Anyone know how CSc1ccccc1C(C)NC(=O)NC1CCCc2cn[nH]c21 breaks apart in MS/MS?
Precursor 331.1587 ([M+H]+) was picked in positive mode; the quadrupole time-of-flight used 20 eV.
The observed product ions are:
strong (>30%): 121.077 [C7H9N2+] 151.058 [C9H11S+]
medium (5-30%): 138.103 [C7H12N3+] 181.109 [C8H13N4O+]
weak (<5%): 136.035 [C8H8S+] 164.082 [C8H10N3O+] 331.159 [C17H23N4OS+]
